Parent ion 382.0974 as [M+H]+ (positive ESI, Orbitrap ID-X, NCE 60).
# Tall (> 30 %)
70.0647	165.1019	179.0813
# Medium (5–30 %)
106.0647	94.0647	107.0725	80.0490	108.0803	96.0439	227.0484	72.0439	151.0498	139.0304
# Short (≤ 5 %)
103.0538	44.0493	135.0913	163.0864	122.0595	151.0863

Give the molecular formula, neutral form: C17H20ClN3O3S
Annotated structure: CN1CCCn2cc(S(=O)(=O)NCCc3ccc(Cl)cc3)cc2C1=O
Which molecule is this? N-[2-(4-CHLOROPHENYL)ETHYL]-2-METHYL-1-OXO-1H,2H,3H,4H,5H-PYRROLO[1,2-A][1,4]DIAZEPINE-8-SULFONAMIDE
